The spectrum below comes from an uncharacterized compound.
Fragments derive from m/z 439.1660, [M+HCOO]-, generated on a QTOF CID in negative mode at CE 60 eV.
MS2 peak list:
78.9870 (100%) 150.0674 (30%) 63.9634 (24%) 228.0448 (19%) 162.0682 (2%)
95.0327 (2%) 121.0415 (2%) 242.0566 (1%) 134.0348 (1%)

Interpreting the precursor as [M+HCOO]- gives M = 439.1660 - 44.9982, i.e. 394.1678 Da.
110 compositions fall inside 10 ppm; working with C18H26N4O4S (+0.8 ppm; RDBE 8).
Annotated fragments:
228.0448 C8H10N3O3S-, loss of C11H17NO3
150.0674 C7H8N3O-, loss of C12H19NO5S
78.9870 CH3O2S-, loss of C18H24N4O4
63.9634 O2S-, loss of C19H27N4O4
Bond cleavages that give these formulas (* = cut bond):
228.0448 *n1cnc2c(c1=O)CCN(S(C)(=O)=O)C2
150.0674 *N1CCc2c(ncn(*)c2=O)C1
78.9870 *S(C)(=O)=O
The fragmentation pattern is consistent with CS(=O)(=O)N1CCc2c(ncn(CC(=O)NCCC3=CCCCC3)c2=O)C1, formula C18H26N4O4S.
